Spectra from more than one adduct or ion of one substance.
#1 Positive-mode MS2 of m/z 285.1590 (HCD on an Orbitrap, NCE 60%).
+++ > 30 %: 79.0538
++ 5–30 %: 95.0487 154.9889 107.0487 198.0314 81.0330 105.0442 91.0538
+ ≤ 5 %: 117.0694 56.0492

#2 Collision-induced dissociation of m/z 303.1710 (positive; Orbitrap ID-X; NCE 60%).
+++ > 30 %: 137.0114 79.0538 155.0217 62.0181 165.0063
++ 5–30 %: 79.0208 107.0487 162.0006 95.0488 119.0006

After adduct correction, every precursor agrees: 302.1623 from 285.1590 as [M+H-H2O]+; 302.1637 from 303.1710 as [M+H]+.
Composition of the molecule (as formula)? C17H22N2O3. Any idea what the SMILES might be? C(CCc1ccccc1)NC(=O)NCCC(O)c1ccoc1.
